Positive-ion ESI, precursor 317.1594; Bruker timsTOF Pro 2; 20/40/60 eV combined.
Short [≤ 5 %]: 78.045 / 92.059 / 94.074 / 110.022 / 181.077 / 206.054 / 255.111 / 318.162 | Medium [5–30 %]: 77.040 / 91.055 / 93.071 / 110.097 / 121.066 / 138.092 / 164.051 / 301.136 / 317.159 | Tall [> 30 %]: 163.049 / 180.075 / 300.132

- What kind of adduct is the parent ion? [M+H]+
- Formulas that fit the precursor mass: C9H17FN10O2 (+0.4 ppm), C14H19F3N4O (+3.3 ppm), C12H16N10O (+4.0 ppm), C13H23F3O5 (+7.5 ppm); 38 CHNOPSFCl formulas within 10 ppm
- What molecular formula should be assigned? C14H19F3N4O
- Give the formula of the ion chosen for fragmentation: C14H20F3N4O+
- Interpreted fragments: 300.132 C14H17F3N3O+, 180.075 C6H9F3N3+, 163.049 C6H6F3N2+, 138.092 C8H12NO+, 121.066 C8H9O+, 110.097 C7H12N+
- Which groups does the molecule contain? amide, primary amine, pyrazole, trifluoromethyl
- SMILES: Cn1nc(CNC(=O)C2CC3CC(N)C3C2)cc1C(F)(F)F
- Proposed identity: 6-amino-N-{[1-methyl-5-(trifluoromethyl)-1H-pyrazol-3-yl]methyl}bicyclo[3.2.0]heptane-3-carboxamide
